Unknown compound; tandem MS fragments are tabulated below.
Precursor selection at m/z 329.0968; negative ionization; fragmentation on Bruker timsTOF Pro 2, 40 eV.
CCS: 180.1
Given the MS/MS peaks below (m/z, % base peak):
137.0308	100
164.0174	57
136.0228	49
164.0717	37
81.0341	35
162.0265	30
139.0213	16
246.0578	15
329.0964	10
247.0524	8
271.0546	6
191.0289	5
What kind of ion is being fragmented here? [M-H]-. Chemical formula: C17H18N2O3S. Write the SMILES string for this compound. Cc1ccoc1C(=O)Nc1sc2c(c1C(=O)NC1CC1)CCC2.
